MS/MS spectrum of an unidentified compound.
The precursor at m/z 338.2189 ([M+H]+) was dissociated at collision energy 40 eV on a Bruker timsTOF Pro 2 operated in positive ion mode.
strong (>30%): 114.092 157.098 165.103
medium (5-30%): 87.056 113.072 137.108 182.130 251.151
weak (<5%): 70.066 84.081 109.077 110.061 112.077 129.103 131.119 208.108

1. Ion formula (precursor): C16H28N5O3+
2. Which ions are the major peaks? 182.130 C9H16N3O+, 165.103 C9H13N2O+, 157.098 C7H13N2O2+, 137.108 C8H13N2+, 114.092 C6H12NO+
3. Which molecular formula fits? C16H27N5O3
4. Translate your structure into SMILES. CCc1n[nH]c(=O)c(CNC(=O)NCCN2CCOCC2)c1CC
5. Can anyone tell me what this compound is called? 3-[(5,6-diethyl-3-oxo-2,3-dihydropyridazin-4-yl)methyl]-1-[2-(morpholin-4-yl)ethyl]urea
